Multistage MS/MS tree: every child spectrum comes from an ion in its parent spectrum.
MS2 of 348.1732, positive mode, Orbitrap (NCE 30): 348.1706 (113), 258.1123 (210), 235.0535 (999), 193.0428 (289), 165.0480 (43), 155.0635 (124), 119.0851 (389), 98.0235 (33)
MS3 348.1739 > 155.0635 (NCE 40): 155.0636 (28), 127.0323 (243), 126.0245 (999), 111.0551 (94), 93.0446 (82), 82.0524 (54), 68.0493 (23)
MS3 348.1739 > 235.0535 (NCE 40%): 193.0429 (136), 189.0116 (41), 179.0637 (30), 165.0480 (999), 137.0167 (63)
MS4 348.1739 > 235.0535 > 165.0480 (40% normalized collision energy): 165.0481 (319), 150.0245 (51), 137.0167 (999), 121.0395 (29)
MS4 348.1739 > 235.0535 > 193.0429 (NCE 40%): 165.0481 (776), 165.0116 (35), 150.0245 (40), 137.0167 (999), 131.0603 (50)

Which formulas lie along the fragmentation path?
C18H26N3O2S+ -(C11H15NO2)-> C7H11N2S+
C18H26N3O2S+ -(C7H15N)-> C11H11N2O2S+ -(C3H2O2)-> C8H9N2S+
C18H26N3O2S+ -(C7H15N)-> C11H11N2O2S+ -(C2H2O)-> C9H9N2OS+
- Ionized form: [M+H]+
- Candidate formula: C18H25N3O2S
- So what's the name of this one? N-CYCLOHEPTYL-2-{1-ETHYL-2-OXO-1H,2H,3H-PYRIDO[2,3-B][1,4]THIAZIN-3-YL}ACETAMIDE
- What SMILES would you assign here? n1cccc2c1SC(CC(=O)NC1CCCCCC1)C(=O)N2CC
